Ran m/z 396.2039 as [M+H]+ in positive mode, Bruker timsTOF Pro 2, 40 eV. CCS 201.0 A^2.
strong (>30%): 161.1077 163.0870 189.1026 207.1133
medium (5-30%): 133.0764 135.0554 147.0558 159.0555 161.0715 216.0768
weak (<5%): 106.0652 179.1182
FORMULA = C21H25N5O3
GROUPS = amide, benzene ring, pyrazole, pyrimidine
SMILES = CCn1nc2c(c1C(=O)N(C)Cc1nc3ccccc3c(=O)[nH]1)CC(C)OC2C
